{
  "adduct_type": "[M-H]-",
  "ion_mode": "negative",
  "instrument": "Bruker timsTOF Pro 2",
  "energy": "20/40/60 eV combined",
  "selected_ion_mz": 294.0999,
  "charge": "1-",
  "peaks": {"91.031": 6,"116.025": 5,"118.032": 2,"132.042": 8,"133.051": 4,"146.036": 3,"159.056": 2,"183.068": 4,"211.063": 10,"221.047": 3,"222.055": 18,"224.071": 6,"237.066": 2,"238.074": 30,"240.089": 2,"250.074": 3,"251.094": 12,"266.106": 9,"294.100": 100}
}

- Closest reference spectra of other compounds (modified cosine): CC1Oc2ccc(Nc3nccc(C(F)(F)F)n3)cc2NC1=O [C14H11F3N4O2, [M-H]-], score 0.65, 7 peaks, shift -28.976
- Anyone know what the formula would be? C15H13N5O2
- Annotate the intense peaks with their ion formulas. 266.106 C14H12N5O-, 251.094 C14H11N4O-, 238.074 C12H8N5O-, 133.051 C6H5N4-, 116.025 C6H2N3-, 91.031 C5H3N2-
- Connectivity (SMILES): CC1Oc2ccc(Nc3ncnc4[nH]ccc34)cc2NC1=O
- Exam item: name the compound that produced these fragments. 2-methyl-6-({7H-pyrrolo[2,3-d]pyrimidin-4-yl}amino)-3,4-dihydro-2H-1,4-benzoxazin-3-one
